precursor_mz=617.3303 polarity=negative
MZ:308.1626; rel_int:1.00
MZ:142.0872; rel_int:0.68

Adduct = [2M-H]-
Formula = C15H23N3O4
Name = 1-[(1-cyclopropyl-5-oxopyrrolidin-3-yl)carbamoyl]-5-methylpiperidine-3-carboxylic acid
Smiles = C1C(C)CN(C(=O)NC2CC(=O)N(C3CC3)C2)CC1C(=O)O
Instrument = Bruker timsTOF Pro 2
Collision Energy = 20/40/60 eV combined
Ccs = 242.2
